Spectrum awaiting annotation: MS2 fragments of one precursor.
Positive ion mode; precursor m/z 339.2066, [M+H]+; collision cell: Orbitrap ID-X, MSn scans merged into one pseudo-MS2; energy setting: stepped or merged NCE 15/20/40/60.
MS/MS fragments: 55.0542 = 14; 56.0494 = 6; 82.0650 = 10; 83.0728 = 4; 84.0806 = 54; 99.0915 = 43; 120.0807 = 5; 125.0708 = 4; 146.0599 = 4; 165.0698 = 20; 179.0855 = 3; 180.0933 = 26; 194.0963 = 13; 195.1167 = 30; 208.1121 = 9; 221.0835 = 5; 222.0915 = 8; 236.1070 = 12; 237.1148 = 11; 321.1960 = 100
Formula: C21H26N2O2
Class: Benzene and substituted derivatives / Diphenylmethanes
Groups: amide; alcohol; benzene ring; piperidine
Name: 2-hydroxy-2,2-bis(3-methylphenyl)-N-(1-piperidinyl)acetamide
Smiles: Cc1cccc(C(O)(C(=O)NN2CCCCC2)c2cccc(C)c2)c1
